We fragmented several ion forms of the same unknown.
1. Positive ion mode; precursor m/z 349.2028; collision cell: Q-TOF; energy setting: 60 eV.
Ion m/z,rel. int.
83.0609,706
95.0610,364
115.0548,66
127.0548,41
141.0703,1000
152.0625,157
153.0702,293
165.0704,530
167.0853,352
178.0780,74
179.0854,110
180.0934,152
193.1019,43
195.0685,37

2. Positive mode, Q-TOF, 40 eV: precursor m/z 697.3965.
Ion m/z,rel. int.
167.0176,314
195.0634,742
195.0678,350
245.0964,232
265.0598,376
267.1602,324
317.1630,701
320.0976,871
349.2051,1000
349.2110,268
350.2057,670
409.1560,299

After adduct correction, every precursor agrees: 348.1955 from 349.2028 as [M+H]+, 348.1946 from 697.3965 as [2M+H]+.
Assigned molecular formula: C21H24N4O. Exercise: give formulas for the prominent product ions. from the [2M+H]+ precursor, 349.2051 C21H25N4O+. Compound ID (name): N-[(3-methyl-1H-pyrazol-4-yl)methyl]-4-(naphthalen-1-yl)piperidine-1-carboxamide. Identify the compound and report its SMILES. Cc1n[nH]cc1CNC(=O)N1CCC(c2cccc3ccccc23)CC1.
